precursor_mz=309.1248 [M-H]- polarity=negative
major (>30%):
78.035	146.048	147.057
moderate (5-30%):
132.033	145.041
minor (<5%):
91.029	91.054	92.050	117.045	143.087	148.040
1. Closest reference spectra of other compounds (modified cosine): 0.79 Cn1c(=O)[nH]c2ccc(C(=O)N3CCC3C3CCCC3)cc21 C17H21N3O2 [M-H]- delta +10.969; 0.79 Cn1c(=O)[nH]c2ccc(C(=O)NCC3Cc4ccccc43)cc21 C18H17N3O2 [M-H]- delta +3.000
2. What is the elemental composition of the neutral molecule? C18H18N2O3
3. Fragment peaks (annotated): 147.057 C8H7N2O-; 146.048 C8H6N2O-; 145.041 C8H5N2O-; 132.033 C7H4N2O-; 91.054 C7H7-
4. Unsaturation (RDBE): 11
5. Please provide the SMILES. Cc1cc(-c2noc(CC(O)Cc3ccccc3)n2)ccc1O
6. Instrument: Bruker timsTOF Pro 2
7. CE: 60 eV
8. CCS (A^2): 186.1
